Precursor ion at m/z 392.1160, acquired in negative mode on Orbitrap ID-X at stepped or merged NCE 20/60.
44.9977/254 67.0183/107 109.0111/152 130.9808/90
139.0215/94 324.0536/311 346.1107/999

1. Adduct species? [M+HCOO]-
2. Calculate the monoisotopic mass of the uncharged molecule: 347.1191
3. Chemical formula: C18H21NO4S
4. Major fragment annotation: 346.1107 C18H20NO4S-; 139.0215 C7H7OS-; 109.0111 C6H5S-
5. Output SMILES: COc1ccc(C(CCO)NC(=O)c2cc3c(s2)CCOC3)cc1
